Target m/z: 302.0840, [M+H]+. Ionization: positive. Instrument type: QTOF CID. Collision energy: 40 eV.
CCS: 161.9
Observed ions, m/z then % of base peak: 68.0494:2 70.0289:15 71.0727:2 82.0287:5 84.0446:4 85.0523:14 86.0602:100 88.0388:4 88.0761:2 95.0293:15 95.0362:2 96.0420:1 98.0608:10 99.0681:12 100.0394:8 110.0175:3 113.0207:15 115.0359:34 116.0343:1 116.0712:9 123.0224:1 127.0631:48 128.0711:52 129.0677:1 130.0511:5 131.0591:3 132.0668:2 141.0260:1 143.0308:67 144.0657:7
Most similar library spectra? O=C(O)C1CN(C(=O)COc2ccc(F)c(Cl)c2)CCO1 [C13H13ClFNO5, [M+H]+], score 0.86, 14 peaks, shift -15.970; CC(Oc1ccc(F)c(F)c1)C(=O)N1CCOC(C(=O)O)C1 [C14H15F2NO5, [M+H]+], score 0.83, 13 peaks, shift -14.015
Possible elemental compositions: C17H8FN5 (+1.2 ppm), C13H13F2NO5 (+1.8 ppm), C12H17ClN3O2P (+6.8 ppm), C13H14ClF2N3O (-8.7 ppm); 43 CHNOPSFCl formulas within 10 ppm
Determine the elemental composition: C13H13F2NO5
Which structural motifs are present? carboxylic acid; amide; benzene ring; morpholine; aryl fluoride
What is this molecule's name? 4-[2-(2,4-difluorophenoxy)acetyl]morpholine-2-carboxylic acid
Suggested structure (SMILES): O=C(O)C1CN(C(=O)COc2ccc(F)cc2F)CCO1
